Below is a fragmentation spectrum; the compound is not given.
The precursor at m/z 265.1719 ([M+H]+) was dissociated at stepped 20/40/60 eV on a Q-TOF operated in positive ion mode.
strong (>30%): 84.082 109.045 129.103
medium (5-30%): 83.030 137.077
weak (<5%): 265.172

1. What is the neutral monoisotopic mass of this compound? 264.1638
2. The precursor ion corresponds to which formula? C15H22FN2O+
3. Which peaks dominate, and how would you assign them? 137.077 C9H10F+; 129.103 C6H13N2O+; 109.045 C7H6F+; 84.082 C5H10N+
4. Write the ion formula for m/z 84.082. C5H10N+
5. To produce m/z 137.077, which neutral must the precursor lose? C6H12N2O
6. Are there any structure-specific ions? 109.045 = fluorobenzyl
7. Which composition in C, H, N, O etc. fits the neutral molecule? C15H21FN2O
8. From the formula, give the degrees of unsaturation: 6
9. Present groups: lactam; secondary amine; benzene ring; aryl fluoride
10. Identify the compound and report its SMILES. CCC(NC1CCCCNC1=O)c1ccccc1F
